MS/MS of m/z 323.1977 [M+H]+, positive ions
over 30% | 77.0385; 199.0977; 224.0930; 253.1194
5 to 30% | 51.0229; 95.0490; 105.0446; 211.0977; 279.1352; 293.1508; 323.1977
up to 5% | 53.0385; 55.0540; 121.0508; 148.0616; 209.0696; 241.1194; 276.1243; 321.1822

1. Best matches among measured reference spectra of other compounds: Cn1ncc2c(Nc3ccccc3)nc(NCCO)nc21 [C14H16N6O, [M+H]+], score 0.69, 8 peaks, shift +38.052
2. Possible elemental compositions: C18H22N6 (-0.5 ppm), C10H26N8O2S (+1.5 ppm), C15H31FN2S2 (-2.6 ppm), C17H26N2O4 (+3.6 ppm), C15H28F2N2OS (+4.3 ppm); 13 CHNOPSFCl formulas within 5 ppm
3. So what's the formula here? C18H22N6
4. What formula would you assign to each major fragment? 253.1194 C13H13N6+, 224.0930 C12H10N5+, 77.0385 C6H5+
5. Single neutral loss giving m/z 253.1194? C5H10
6. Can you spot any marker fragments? 77.0385 = phenyl
7. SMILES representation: CC1CCN(c2nc(Nc3ccccc3)c3cnn(C)c3n2)CC1
8. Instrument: Orbitrap ID-X, MSn scans merged into one pseudo-MS2
9. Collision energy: stepped or merged NCE 20/40/60
